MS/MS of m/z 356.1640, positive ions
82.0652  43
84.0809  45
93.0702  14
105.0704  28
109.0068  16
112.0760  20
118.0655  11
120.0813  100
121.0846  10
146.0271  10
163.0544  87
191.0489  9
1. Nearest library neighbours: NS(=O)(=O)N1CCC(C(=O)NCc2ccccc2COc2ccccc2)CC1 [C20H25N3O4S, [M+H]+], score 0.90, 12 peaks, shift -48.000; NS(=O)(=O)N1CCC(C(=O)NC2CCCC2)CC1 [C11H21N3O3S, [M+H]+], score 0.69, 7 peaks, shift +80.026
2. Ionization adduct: [M+H]+
3. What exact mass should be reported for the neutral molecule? 355.1566
4. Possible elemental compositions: C16H25N3O4S (+0.4 ppm), C13H26FN3O5S (-2.8 ppm), C11H23ClFN7O3 (+9.1 ppm); 57 CHNOPSFCl formulas within 10 ppm
5. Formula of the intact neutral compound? C16H25N3O4S
6. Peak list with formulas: 120.0813 C8H10N+; 118.0655 C8H8N+; 112.0760 C6H10NO+; 109.0068 CH5N2O2S+; 105.0704 C8H9+; 93.0702 C7H9+; 84.0809 C5H10N+; 82.0652 C5H8N+
7. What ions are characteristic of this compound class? 84.0809 = tetrahydropyridinium (piperidine type)
8. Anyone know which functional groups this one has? amide; sulfonamide; benzene ring; piperidine
9. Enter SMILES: CCOCc1ccccc1CNC(=O)C1CCN(S(N)(=O)=O)CC1
10. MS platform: Bruker timsTOF Pro 2
11. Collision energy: 40 eV
12. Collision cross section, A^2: 178.8
